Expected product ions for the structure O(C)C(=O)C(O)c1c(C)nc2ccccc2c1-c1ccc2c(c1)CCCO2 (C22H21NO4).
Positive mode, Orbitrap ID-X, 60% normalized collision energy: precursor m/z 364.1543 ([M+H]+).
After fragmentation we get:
msms <- data.frame(MZ = c(304.133, 276.102, 287.131, 222.091, 259.099, 248.106, 364.154, 336.122),
  rel = c(100, 27, 15, 11, 7, 5, 4, 4),
  label = c("C20H18NO2+", "C18H14NO2+", "C20H17NO+", NA, "C18H13NO+", "C17H14NO+", "C22H22NO4+", "C20H18NO4+"))
